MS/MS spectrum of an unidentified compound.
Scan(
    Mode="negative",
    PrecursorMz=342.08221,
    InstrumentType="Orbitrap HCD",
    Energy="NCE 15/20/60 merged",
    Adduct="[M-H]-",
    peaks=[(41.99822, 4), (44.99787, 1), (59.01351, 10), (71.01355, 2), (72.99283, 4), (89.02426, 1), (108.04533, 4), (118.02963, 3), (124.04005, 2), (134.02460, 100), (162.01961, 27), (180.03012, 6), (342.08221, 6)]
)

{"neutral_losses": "C6H10O5 (an anhydrohexose) to 180.03012; C6H12O6 (a hexose) to 162.01961", "formula": "C14H17NO9", "groups": "lactam, alcohol, glycoside, benzene ring", "smiles": "O=C1C(OC2OC(CO)C(O)C(O)C2O)Oc2ccccc2N1O", "name": "DIBOA beta-D-glucoside"}
